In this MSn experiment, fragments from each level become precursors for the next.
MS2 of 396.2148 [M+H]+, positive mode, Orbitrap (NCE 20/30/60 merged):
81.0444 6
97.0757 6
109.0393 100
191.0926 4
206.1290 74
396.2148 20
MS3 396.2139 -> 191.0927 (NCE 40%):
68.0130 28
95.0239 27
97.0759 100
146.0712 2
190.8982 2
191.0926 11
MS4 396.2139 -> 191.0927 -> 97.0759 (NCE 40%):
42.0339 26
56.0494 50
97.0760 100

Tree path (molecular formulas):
C20H26N7O2+ -(C11H15N3O)-> C9H11N4O+ -(C4H2N2O)-> C5H9N2+
Question: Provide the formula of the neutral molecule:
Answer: C20H25N7O2
Question: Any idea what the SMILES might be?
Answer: Cc1cc(C)n(-c2cc(OCC3CCN(C(=O)c4cncn4C)CC3)ncn2)n1
